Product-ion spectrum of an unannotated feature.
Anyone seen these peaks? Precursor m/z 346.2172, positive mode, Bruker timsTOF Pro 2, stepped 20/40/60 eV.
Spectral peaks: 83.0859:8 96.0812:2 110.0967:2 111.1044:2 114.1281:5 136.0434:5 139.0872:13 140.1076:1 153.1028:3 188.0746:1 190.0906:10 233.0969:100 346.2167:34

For [M+H]+ the neutral molecule weighs 346.2172 - 1.0073 = 345.2099.
Candidate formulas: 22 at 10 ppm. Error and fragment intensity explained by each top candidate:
C16H29ClFN5 +1.1 ppm, 78%
C24H27NO +1.9 ppm, 79%
C14H25F2N7O +3.1 ppm, 100%
C16H31N3O3S +3.8 ppm, 100%
C19H27F4N +5.7 ppm, 78%
Coverage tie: C16H31N3O3S and C14H25F2N7O. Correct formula C16H31N3O3S, mass error +3.8 ppm, RDBE 3.
Breaking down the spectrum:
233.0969 C9H17N2O3S+, loss of C7H15N
190.0906 C8H16NO2S+, loss of C8H16N2O
139.0872 C7H11N2O+, loss of C9H21NO2S
136.0434 C4H10NO2S+, loss of C12H22N2O
83.0859 C6H11+, loss of C10H21N3O3S
Fragment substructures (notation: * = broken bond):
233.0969 *C(=O)NC1CCN(CCS(C)(=O)=O)CC1
190.0906 *C1CCN(CCS(C)(=O)=O)CC1
83.0859 *CC1CCCC1
The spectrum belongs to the C16H31N3O3S compound CN(CC1CCCC1)C(=O)NC1CCN(CCS(C)(=O)=O)CC1.
